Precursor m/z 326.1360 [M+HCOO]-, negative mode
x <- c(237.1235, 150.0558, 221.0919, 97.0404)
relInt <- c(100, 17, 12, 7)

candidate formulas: C13H19N3O4 (+0.9 ppm), C16H18F3N (-4.8 ppm), C12H24ClNO4 (-5.7 ppm), C13H22ClF2NO (+7.1 ppm), C11H16FN7O (-8.0 ppm); 16 CHNOPSFCl formulas within 10 ppm
formula: C13H19N3O4
fragments: 237.1235 C12H17N2O3-, 221.0919 C11H13N2O3-, 150.0558 C8H8NO2-, 97.0404 C4H5N2O-
smiles: N(Cc1cc(OC)ccc1OC)C(=O)C(C)NC(N)=O
name: 2-(carbamoylamino)-N-[(2,5-dimethoxyphenyl)methyl]propanamide
instrument: Bruker timsTOF Pro 2
collision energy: 20/40 eV combined
ccs: 173.6
